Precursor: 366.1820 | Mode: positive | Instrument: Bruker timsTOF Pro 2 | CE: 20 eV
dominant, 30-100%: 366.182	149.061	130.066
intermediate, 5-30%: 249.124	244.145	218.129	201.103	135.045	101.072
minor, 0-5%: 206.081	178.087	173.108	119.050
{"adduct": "[M+H]+", "neutral_mass": "365.1739", "precursor_ion": "C21H24N3O3+", "fragments": "249.124 C13H17N2O3+; 244.145 C14H18N3O+; 218.129 C12H16N3O+; 201.103 C12H13N2O+; 149.061 C9H9O2+; 135.045 C8H7O2+; 130.066 C9H8N+; 101.072 C4H9N2O+", "formula": "C21H23N3O3", "rdbe": "12", "groups": "urea; benzene ring; indole", "smiles": "CCN(Cc1ccc2[nH]ccc2c1)C(=O)NC(C)c1ccc2c(c1)OCO2"}
